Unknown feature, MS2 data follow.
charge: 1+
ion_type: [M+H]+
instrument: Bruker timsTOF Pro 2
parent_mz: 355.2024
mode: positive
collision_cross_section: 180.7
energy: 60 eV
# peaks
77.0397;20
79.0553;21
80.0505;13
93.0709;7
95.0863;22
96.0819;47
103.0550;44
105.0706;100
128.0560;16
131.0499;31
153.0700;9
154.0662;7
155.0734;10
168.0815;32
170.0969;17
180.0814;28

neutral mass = 354.1943
precursor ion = C21H27N2O3+
diagnostic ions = 77.0397 = phenyl
formula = C21H26N2O3
rdbe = 10
groups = carboxylic acid; amide; benzene ring; piperidine
smiles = O=C(O)CCC1CCCN(C(=O)c2cccn2CCc2ccccc2)C1
name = 3-{1-[1-(2-phenylethyl)-1H-pyrrole-2-carbonyl]piperidin-3-yl}propanoic acid
